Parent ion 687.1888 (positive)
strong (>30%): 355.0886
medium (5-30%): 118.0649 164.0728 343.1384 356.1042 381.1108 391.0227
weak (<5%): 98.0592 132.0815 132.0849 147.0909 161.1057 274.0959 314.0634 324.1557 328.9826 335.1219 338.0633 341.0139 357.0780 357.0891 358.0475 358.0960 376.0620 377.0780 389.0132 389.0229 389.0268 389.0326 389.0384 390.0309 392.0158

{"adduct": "[2M+Na]+", "formula": "C17H17FN2O2S", "fragments": "355.0886 C17H17FN2NaO2S+; 118.0649 C8H8N+", "smiles": "CSCc1cc(C(=O)NC(C(N)=O)c2ccccc2)ccc1F", "instrument": "Bruker timsTOF Pro 2", "collision_energy": "60 eV", "ccs": "253.5"}
